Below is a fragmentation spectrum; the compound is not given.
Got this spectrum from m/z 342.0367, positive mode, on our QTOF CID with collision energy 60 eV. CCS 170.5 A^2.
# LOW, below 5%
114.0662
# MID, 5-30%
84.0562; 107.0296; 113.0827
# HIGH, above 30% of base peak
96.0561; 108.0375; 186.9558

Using [M+H]+, the arithmetic 342.0367 - 1.0073 gives 341.0294 Da for M.
Allowing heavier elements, C12H13BrFN5O fits at +2.0 ppm (RDBE 8).
The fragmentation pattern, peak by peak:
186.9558 C7H5BrF+, loss of C5H9N5O
113.0827 C4H9N4+, loss of C8H5BrFNO
108.0375 C7H5F+, loss of C5H9BrN5O
107.0296 C7H4F+, loss of C5H10BrN5O
96.0561 C4H6N3+, loss of C8H8BrFN2O
84.0562 C3H6N3+, loss of C9H8BrFN2O
Q: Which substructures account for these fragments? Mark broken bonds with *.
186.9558 *Cc1ccc(F)cc1Br
113.0827 *NCc1nc(C)n[nH]1
108.0375 *Cc1ccc(F)cc1*
107.0296 *Cc1ccc(F)cc1*
Output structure Cc1n[nH]c(CNC(=O)NCc2ccc(F)cc2Br)n1, formula C12H13BrFN5O.
